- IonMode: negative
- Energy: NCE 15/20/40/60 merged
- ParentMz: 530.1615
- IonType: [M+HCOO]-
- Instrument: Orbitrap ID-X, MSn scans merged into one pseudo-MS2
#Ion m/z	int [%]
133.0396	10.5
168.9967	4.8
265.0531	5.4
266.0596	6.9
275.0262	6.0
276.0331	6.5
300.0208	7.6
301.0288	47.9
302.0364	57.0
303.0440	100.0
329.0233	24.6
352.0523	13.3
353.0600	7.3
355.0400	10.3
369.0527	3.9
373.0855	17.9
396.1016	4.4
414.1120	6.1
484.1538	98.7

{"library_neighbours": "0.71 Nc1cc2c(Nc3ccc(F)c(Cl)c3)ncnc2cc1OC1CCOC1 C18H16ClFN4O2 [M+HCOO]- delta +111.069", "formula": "C24H25ClFN5O3", "precursor_ion": "C25H26ClFN5O5-", "rdbe": "14", "smiles": "CN(C)CC=CC(=O)Nc1cc2c(Nc3ccc(F)c(Cl)c3)ncnc2cc1OC1CCOC1", "name": "Afatinib"}
